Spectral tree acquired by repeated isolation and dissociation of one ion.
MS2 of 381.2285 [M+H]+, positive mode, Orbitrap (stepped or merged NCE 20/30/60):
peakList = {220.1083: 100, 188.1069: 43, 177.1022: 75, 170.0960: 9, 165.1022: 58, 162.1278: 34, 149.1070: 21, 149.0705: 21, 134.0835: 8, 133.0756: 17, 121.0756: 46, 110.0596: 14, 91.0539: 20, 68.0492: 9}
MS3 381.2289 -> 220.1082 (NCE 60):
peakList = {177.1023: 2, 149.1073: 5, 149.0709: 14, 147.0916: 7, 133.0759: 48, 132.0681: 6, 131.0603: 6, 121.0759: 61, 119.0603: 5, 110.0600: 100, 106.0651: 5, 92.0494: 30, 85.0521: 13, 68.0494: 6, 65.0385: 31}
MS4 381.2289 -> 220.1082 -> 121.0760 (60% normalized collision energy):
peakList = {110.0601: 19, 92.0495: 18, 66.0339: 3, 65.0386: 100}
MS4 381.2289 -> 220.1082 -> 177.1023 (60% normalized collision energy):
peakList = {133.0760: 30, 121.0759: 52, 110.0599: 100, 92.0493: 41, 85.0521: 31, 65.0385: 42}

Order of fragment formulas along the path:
C22H29N4O2+ -(C11H15N)-> C11H14N3O2+ -(C4H5NO2)-> C7H9N2+
C22H29N4O2+ -(C11H15N)-> C11H14N3O2+ -(CHNO)-> C10H13N2O+
Formula	C22H28N4O2
Smiles	c1(N2CCOCC2)ncccc1CNC(=O)N1CCCC1Cc1ccccc1
